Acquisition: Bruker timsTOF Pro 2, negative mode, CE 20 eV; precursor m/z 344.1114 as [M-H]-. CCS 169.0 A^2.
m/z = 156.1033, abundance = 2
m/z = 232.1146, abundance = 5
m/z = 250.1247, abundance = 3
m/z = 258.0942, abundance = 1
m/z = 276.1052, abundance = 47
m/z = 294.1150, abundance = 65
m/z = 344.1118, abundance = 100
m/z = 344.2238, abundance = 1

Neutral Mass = 345.1188
Candidate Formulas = C16H18F3NO4 (-0.3 ppm), C14H23N3O3S2 (+1.7 ppm), C17H14F3N5 (-4.2 ppm); 69 CHNOPSFCl formulas within 10 ppm
Formula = C16H18F3NO4
Smiles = O=C(O)CCC1CCCN(C(=O)c2ccc(F)cc2OC(F)F)C1
